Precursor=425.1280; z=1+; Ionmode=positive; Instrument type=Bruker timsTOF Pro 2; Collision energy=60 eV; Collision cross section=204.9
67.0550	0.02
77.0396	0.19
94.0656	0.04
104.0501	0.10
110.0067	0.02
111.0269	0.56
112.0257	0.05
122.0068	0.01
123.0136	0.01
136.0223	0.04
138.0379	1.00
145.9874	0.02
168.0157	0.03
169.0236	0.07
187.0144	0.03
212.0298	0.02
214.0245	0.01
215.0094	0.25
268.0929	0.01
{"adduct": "[M+H]+", "neutral_mass": "424.1203", "precursor_ion": "C19H23F2N4OS2+", "fragments": "215.0094 C8H5F2N2OS+, 169.0236 C7H6FN2S+, 94.0656 C6H8N+", "formula": "C19H22F2N4OS2", "rdbe": "10", "groups": "amide; thiophene; pyrazole; thiazole", "smiles": "CCCCN(C(=O)c1cc2c(C(F)F)nn(C)c2s1)C1CCc2ncsc2C1"}
